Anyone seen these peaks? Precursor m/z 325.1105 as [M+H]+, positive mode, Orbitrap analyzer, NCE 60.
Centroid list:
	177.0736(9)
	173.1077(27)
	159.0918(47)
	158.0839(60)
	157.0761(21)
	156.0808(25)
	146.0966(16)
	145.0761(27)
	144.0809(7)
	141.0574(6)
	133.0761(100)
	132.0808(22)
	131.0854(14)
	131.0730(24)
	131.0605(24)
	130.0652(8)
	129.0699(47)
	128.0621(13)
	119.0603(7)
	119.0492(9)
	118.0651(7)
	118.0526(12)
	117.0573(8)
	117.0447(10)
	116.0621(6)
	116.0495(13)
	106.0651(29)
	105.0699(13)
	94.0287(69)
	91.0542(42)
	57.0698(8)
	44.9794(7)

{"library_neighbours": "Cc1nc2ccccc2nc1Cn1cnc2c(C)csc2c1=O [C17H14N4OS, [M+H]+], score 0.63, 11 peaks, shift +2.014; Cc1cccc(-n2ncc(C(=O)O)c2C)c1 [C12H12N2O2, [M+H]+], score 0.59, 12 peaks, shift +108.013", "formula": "C17H16N4OS", "fragments": "131.0854 C10H11+, 116.0621 C9H8+, 57.0698 C4H9+", "diagnostic_ions": "57.0698 = butyl cation", "rdbe": "12", "smiles": "CC(C)(C)c1ccc(-c2nn3c(-c4ccco4)nnc3s2)cc1", "name": "6-(4-tert-butylphenyl)-3-(2-furyl)[1,2,4]triazolo[3,4-b][1,3,4]thiadiazole"}
